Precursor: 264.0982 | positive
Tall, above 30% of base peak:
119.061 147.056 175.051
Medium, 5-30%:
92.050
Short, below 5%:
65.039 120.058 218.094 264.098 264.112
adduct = [M+H]+
candidate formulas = C12H13N3O4 (+1.2 ppm), C7H14ClN7O2 (+4.5 ppm), C12H16ClF2NO (+7.9 ppm); 20 CHNOPSFCl formulas within 10 ppm
formula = C12H13N3O4
fragments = 175.051 C9H7N2O2+; 147.056 C8H7N2O+; 119.061 C7H7N2+
name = (2S)-2-[2-(2-oxo-2,3-dihydro-1H-1,3-benzodiazol-1-yl)acetamido]propanoic acid
smiles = CC(NC(=O)Cn1c(=O)[nH]c2ccccc21)C(=O)O
instrument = Bruker timsTOF Pro 2
collision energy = 20/40/60 eV combined
ccs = 159.5
